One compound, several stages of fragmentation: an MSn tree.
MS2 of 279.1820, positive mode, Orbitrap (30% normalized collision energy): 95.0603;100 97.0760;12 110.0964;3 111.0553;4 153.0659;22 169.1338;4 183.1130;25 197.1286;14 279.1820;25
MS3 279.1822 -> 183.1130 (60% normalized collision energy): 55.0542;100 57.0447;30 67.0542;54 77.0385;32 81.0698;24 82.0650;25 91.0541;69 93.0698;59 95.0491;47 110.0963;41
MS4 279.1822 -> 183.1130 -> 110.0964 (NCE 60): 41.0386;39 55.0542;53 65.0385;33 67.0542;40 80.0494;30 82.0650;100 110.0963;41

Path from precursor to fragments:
C14H23N4O2+ -(C5H8N2)-> C9H15N2O2+ -(C2H3NO2)-> C7H12N+
- which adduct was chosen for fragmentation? [M+H]+
- Which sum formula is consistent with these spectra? C14H22N4O2
- Structure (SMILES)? Cn1ccnc1COCC(=O)NC12CCCC1NCC2
